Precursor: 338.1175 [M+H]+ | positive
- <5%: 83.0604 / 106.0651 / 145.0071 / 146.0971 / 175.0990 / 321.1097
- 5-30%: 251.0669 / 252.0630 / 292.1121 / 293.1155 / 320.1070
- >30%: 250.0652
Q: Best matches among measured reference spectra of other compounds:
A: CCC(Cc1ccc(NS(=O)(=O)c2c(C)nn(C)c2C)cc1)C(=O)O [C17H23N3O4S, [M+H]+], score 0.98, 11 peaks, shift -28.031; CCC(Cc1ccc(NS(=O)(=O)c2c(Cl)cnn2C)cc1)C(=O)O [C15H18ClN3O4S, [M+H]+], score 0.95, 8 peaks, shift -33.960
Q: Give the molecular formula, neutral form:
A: C15H19N3O4S
Q: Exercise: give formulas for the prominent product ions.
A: 320.1070 C15H18N3O3S+, 292.1121 C14H18N3O2S+, 250.0652 C11H12N3O2S+, 146.0971 C10H12N+
Q: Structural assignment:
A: OC(=O)C(CC)Cc1ccc(NS(=O)(=O)c2cn[nH]c2C)cc1
Q: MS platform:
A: Bruker timsTOF Pro 2
Q: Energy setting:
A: 20 eV
Q: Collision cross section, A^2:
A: 173.3
